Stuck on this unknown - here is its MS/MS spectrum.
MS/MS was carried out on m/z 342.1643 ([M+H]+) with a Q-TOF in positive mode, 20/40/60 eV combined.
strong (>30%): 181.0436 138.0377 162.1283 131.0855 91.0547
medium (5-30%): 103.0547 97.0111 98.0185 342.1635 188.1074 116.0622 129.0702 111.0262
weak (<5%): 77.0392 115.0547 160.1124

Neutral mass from [M+H]+: 342.1643 - 1.0073 = 341.1570 Da.
44 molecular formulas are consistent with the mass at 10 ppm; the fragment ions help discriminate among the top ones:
C16H24FN3O2S -0.9 ppm, 100%
C17H28NO2PS -2.4 ppm, 100%
C19H23N3OS +2.5 ppm, 100%
C12H20FN9S +7.0 ppm, 100%
C16H27N3OS2 -7.4 ppm, 100%
On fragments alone C19H23N3OS and C12H20FN9S are a draw. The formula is C19H23N3OS (+2.5 ppm, RDBE 10).
The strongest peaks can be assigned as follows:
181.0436 C8H9N2OS+, loss of C11H15N
162.1283 C11H16N+, loss of C8H8N2OS
138.0377 C7H8NS+, loss of C12H16N2O
131.0855 C10H11+, loss of C9H13N3OS
91.0547 C7H7+, loss of C12H17N3OS
Fragment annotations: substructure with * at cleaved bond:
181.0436 *C(=O)NCc1nc(C2CC2)cs1
162.1283 *N(C)CC1(c2ccccc2)CC1
138.0377 *Cc1nc(C2CC2)cs1
131.0855 *CC1(c2ccccc2)CC1
The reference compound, CN(CC1(c2ccccc2)CC1)C(=O)NCc1nc(C2CC2)cs1, has the formula C19H23N3OS.
